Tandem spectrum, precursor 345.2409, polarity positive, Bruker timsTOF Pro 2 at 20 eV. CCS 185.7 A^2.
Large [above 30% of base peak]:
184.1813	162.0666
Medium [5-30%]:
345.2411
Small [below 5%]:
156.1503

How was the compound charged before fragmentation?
[M+H]+
Formulas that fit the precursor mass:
C12H30F2N6O3 (-3.3 ppm), C18H28N6O (+3.4 ppm), C18H36N2S2 (+4.7 ppm), C20H37ClS (+9.2 ppm); 17 CHNOPSFCl formulas within 10 ppm
Elemental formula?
C18H28N6O
Which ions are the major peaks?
184.1813 C10H22N3+, 162.0666 C8H8N3O+
Annotated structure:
CCN1CCN(C2CCN(C(=O)Nc3cnc(C4CC4)nc3)C2)CC1
